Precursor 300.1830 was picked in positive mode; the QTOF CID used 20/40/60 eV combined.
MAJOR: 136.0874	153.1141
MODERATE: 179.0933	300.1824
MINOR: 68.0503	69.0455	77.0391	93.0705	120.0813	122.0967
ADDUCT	[M+H]+
FORMULA	C16H21N5O
SMILES	CCc1ccc(NC(=O)NC2CCCn3nc(C)nc32)cc1
